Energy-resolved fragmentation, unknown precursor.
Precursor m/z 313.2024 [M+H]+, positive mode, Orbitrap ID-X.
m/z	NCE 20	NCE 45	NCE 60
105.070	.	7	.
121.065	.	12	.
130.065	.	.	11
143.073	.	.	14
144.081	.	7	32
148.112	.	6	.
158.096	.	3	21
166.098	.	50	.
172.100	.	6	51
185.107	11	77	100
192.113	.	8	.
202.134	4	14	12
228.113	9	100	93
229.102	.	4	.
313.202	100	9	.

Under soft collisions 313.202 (C18H25N4O+) leads; under hard collisions 185.107 (C12H13N2+) leads.
{"fragments": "228.113 C13H14N3O+, 202.134 C12H16N3+, 185.107 C12H13N2+, 172.100 C11H12N2+, 130.065 C9H8N+", "formula": "C18H24N4O", "smiles": "Cn1nccc1-c1ccc(CCNC(=O)NC2CCCC2)cc1"}
